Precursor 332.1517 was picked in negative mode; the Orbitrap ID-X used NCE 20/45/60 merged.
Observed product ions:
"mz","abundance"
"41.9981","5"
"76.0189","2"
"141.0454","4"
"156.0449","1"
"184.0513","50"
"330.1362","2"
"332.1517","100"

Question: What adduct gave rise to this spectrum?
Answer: [M-H]-
Question: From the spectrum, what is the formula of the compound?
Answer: C19H19N5O
Question: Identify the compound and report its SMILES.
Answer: O=C(Nc1cccc(-c2ccn[nH]2)c1)c1ccc(N2CCCC2)nc1
